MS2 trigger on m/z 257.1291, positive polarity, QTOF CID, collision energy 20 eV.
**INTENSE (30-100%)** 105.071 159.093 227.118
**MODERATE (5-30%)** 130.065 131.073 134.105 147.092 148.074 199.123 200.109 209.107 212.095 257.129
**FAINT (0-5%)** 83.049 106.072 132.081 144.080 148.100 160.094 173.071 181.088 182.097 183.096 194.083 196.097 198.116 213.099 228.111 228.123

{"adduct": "[M+H-CH3OH]+", "formula": "C16H20N2O3", "name": "5-(4-methoxyoxan-4-yl)-3-[(2-methylphenyl)methyl]-1,2,4-oxadiazole", "smiles": "COC1(c2nc(Cc3ccccc3C)no2)CCOCC1"}
